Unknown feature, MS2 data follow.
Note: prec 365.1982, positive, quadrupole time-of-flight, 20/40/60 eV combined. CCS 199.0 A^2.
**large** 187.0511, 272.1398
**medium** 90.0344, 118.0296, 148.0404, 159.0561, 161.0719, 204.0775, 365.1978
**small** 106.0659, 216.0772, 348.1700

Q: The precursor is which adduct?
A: [M+H]+
Q: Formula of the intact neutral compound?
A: C21H24N4O2
Q: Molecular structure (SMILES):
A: c1ccc(-c2nnc(C)o2)cc1C(=O)NCC(Nc1ccccc1)C(C)C
